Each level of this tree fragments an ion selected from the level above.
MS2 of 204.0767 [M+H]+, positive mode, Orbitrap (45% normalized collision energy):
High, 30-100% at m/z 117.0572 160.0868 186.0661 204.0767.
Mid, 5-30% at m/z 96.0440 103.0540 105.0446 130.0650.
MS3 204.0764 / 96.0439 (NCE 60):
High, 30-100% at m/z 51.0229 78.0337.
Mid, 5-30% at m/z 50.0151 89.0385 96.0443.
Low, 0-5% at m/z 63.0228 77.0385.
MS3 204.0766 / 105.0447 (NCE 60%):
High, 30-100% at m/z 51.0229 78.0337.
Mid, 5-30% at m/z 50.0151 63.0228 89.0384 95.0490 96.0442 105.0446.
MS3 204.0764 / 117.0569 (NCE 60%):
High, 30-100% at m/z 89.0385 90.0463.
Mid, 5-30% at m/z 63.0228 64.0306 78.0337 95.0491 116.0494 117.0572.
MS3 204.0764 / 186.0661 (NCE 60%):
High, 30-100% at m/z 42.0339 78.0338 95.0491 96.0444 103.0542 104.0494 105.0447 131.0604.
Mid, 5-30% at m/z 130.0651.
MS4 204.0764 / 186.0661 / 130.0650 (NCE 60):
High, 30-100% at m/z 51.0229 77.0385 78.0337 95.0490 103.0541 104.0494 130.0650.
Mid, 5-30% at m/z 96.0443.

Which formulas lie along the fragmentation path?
C10H10N3O2+, minus H2O gives C10H8N3O+, minus CN2O gives C9H8N+
Deduce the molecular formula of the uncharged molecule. C10H9N3O2
Inferred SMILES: Cn1cc(C(=O)O)c(-c2cccnc2)n1
Name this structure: 1-methyl-3-(pyridin-3-yl)-1H-pyrazole-4-carboxylic acid
